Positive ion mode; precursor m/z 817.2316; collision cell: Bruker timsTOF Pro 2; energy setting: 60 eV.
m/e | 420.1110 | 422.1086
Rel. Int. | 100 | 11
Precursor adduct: [2M+Na]+. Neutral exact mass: 397.1209. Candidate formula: C19H19N5O3S.
